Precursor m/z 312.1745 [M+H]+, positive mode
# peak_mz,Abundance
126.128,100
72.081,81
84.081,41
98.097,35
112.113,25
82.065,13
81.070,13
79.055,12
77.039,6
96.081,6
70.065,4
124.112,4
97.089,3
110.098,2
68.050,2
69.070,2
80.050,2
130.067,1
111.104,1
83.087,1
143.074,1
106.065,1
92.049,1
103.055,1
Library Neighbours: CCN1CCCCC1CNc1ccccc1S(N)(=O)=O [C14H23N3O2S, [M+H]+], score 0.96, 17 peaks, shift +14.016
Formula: C15H25N3O2S
Precursor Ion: C15H26N3O2S+
Fragments: 126.128 C8H16N+, 84.081 C5H10N+, 72.081 C4H10N+
Diagnostic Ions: 84.081 = tetrahydropyridinium (piperidine type); 77.039 = phenyl
Name: 2-{[(1-ethylpiperidin-2-yl)methyl]amino}-N-methylbenzene-1-sulfonamide
Smiles: CCN1CCCCC1CNc1ccccc1S(=O)(=O)NC
Instrument: Bruker timsTOF Pro 2
Collision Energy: 60 eV
Ccs: 166.7
